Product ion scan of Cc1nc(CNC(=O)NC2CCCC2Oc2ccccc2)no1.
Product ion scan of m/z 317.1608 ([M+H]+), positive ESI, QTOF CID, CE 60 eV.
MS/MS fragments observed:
65.0392 : 10, 67.0545 : 68, 77.0386 : 40, 79.0543 : 4, 84.0809 : 100, 95.0496 : 27, 107.0491 : 21, 114.0636 : 4
Ion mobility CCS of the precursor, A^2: 174.6
